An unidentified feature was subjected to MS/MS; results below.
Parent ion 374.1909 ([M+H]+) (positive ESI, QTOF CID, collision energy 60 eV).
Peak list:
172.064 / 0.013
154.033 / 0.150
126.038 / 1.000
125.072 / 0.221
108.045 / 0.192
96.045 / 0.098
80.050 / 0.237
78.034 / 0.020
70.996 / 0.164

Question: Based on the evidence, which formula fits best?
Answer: C20H27N3O2S
Question: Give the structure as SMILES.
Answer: C(=O)(Cc1csc(CC)n1)NCc1ccnc(OC2CCC(C)CC2)c1
